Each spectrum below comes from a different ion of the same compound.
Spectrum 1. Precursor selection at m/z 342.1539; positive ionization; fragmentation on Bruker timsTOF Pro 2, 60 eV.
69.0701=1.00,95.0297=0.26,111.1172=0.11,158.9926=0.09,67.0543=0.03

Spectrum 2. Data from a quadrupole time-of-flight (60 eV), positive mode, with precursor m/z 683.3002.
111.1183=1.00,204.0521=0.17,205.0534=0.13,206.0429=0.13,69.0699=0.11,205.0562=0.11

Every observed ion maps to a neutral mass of 341.1466 from 342.1539 as [M+H]+; 341.1465 from 683.3002 as [2M+H]+.
1. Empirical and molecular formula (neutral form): C17H24FNO3S
2. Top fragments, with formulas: from the [2M+H]+ precursor, 111.1183 C8H15+; 69.0699 C5H9+
3. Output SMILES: CC1(C)CCC(C(=O)NCCS(=O)(=O)c2ccc(F)cc2)CC1
